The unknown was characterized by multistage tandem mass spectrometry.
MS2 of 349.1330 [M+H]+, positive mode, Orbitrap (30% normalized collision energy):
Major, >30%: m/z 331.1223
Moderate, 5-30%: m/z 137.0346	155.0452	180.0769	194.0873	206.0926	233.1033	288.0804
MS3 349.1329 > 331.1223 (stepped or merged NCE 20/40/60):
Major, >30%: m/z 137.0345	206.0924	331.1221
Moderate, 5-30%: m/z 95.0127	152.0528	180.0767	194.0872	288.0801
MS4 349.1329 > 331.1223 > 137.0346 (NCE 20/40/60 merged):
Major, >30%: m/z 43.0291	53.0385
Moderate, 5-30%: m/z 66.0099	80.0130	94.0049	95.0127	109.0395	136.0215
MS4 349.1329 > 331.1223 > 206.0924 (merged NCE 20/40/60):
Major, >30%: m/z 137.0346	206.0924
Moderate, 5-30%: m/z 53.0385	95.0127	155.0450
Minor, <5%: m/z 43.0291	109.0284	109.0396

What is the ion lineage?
C16H21N4O3S+ -(H2O)-> C16H19N4O2S+ -(C10H14N2S)-> C6H5N2O2+
C16H21N4O3S+ -(H2O)-> C16H19N4O2S+ -(C6H7NS)-> C10H12N3O2+
Determine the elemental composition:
C16H20N4O3S
Give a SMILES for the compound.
Cn1nc(C(=O)N2CCN(CC(O)c3cccs3)CC2)ccc1=O
